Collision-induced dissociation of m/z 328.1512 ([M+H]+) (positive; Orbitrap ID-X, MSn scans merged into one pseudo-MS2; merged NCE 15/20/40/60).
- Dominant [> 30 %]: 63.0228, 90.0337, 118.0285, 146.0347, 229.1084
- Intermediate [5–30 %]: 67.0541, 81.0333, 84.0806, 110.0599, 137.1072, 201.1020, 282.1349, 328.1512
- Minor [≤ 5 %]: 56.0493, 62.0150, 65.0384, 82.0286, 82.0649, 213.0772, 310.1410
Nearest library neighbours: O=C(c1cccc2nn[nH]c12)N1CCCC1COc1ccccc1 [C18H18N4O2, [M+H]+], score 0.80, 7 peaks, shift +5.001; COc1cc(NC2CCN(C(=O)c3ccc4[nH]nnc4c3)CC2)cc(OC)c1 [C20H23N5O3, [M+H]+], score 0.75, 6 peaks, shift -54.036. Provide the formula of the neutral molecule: C15H17N7O2. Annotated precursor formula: C15H18N7O2+. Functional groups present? amide; alcohol; benzene ring; piperidine. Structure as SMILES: O=C(c1ccc2n[nH]nc2c1)N1CCCC(n2cc(CO)nn2)C1.
